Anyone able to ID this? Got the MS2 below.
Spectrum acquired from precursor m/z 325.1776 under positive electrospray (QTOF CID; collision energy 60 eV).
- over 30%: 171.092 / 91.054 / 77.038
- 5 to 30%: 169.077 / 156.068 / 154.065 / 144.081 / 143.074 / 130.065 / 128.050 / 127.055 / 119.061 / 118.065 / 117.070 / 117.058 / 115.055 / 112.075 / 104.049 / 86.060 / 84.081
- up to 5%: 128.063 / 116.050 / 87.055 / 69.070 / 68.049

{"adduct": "[M+H]+", "neutral_mass": "324.1699", "fragments": "171.092 C11H11N2+, 156.068 C10H8N2+, 154.065 C11H8N+, 128.050 C9H6N+, 77.038 C6H5+", "formula": "C17H20N6O", "smiles": "c1nccn1CCNC(=O)NCCc1ccn(-c2ccccc2)n1"}
